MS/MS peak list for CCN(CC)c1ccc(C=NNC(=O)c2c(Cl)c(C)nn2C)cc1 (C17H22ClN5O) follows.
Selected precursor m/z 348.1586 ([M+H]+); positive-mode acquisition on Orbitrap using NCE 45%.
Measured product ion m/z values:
high: 131.060 [C8H7N2+] 146.083 [C9H10N2+]
mid: 147.091 [C9H11N2+] 172.027 [C6H7ClN3O+] 175.123 [C11H15N2+]
low: 133.088 [C9H11N+] 209.075 304.107 319.119 [C15H18ClN5O+]
